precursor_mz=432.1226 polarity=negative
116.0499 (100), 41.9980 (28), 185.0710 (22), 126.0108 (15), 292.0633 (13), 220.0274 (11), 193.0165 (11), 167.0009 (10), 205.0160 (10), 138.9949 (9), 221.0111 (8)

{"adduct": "[M-H]-", "neutral_mass": "433.1306", "formula": "C23H20ClN5O2", "fragments": "220.0274 C10H7ClN3O-; 116.0499 C8H6N-; 41.9980 CNO-", "smiles": "O=C(c1cc2ccccc2[nH]1)N1CCN(c2ccc(=O)n(-c3ccc(Cl)cc3)n2)CC1", "name": "2-(4-CHLOROPHENYL)-6-[4-(1H-INDOLE-2-CARBONYL)PIPERAZIN-1-YL]-2,3-DIHYDROPYRIDAZIN-3-ONE", "instrument": "Orbitrap ID-X", "collision_energy": "NCE 60"}
